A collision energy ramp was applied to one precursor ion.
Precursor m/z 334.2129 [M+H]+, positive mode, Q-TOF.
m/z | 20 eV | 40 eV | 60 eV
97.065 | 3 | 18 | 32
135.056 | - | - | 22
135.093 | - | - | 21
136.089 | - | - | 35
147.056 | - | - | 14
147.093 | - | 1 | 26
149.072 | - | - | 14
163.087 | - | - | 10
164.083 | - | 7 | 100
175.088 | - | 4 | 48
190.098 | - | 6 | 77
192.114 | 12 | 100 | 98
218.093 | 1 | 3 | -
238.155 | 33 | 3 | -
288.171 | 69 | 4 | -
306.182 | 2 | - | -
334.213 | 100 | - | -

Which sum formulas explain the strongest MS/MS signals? 288.171 C16H22N3O2+; 238.155 C12H20N3O2+; 192.114 C10H14N3O+; 190.098 C10H12N3O+; 175.088 C10H11N2O+; 163.087 C9H11N2O+; 149.072 C8H9N2O+; 147.093 C9H11N2+
Formula: C18H27N3O3
Candidate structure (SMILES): C(=O)(C1CC1(C)C)N1CCC(c2nc(C)c(C(=O)OCC)[nH]2)CC1
Substance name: ethyl 2-{1-[(1S)-2,2-dimethylcyclopropanecarbonyl]piperidin-4-yl}-4-methyl-1H-imidazole-5-carboxylate
